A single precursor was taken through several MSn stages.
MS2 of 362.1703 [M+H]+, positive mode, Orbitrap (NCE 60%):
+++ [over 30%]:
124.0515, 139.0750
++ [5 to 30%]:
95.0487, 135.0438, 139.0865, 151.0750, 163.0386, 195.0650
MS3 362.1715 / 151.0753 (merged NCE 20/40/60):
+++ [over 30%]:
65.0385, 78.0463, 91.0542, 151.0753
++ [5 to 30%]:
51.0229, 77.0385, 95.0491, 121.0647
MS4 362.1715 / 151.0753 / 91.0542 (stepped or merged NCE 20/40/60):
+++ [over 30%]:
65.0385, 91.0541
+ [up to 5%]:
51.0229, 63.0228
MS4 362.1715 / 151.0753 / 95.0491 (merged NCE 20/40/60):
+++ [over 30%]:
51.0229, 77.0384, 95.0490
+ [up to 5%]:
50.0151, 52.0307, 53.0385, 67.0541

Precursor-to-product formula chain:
C18H24N3O5+, minus C9H13N3O3 gives C9H11O2+, minus C2H4O2 gives C7H7+
C18H24N3O5+, minus C9H13N3O3 gives C9H11O2+, minus C3H4O gives C6H7O+
1. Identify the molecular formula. C18H23N3O5
2. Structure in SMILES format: COc1cc(OC)cc(C(C(=O)O)N2CCCC(c3nc(C)no3)C2)c1
